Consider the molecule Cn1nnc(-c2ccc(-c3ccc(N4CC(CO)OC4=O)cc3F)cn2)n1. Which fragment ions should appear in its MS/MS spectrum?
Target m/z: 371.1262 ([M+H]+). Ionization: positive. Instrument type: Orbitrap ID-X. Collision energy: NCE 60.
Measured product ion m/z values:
S [>30%]: 171.0480 [C11H6FN+]	199.0667 [C12H8FN2+]	213.0826 [C13H10FN2+]	269.1203	288.0914	303.0786 [C16H8FN6+]
M [5-30%]: 139.0074	172.0558 [C11H7FN+]	200.0746 [C12H9FN2+]	201.0825 [C12H10FN2+]	240.0937	242.1087
